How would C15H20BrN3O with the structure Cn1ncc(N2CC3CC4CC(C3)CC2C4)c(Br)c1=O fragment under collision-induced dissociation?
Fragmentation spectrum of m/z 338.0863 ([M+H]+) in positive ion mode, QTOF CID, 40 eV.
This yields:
91.054	19
138.066	18
178.098	15
203.977	27
215.131	13
258.161	89
338.087	100
CCS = 165.2
